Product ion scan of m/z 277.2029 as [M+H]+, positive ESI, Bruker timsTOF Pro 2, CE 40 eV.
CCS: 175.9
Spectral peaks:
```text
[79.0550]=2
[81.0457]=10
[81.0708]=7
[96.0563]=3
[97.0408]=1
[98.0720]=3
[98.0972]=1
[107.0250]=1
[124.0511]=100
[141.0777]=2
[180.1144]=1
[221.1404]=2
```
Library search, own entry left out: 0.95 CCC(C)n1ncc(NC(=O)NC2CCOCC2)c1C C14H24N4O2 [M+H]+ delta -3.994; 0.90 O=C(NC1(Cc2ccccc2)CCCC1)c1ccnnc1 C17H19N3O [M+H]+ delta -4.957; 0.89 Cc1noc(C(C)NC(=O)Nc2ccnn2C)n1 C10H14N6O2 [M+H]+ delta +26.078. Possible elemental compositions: C15H24N4O (+2.2 ppm), C13H29N2O2P (-3.8 ppm), C14H28O5 (+7.1 ppm), C12H28N4OS (-10.0 ppm); 8 CHNOPSFCl formulas within 10 ppm. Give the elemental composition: C15H24N4O. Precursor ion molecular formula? C15H25N4O+. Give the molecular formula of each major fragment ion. 124.0511 C5H6N3O+; 98.0720 C4H8N3+; 96.0563 C4H6N3+; 81.0708 C6H9+; 81.0457 C4H5N2+. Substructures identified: urea; pyrazole. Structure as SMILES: CCC(C)n1ncc(NC(=O)NC2CC=CCC2)c1C. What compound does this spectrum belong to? 3-[1-(butan-2-yl)-5-methyl-1H-pyrazol-4-yl]-1-(cyclohex-3-en-1-yl)urea.
